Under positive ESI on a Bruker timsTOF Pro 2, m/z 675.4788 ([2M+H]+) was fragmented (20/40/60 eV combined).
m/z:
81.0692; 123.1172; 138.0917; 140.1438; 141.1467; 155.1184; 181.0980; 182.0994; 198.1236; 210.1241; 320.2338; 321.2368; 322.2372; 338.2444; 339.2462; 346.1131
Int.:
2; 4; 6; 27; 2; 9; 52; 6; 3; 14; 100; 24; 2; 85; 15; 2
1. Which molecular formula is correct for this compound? C18H31N3O3
2. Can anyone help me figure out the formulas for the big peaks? 338.2444 C18H32N3O3+, 320.2338 C18H30N3O2+, 210.1241 C10H16N3O2+, 181.0980 C9H13N2O2+, 140.1438 C9H18N+
3. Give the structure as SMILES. Cc1noc(C)c1C(C)CNC(=O)NCC(C)(O)C1CCCCC1
